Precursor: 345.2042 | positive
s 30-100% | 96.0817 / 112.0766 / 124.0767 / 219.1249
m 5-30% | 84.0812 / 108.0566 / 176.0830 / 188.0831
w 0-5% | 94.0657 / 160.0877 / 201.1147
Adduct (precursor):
[M+H]+
Determine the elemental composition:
C17H24N6O2
Elemental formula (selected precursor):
C17H25N6O2+
Please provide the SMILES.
CC(C)(C)c1noc(CN2CCC(C(=O)Nc3ncccn3)CC2)n1
MS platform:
Bruker timsTOF Pro 2
Collision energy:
40 eV
CCS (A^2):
189.0
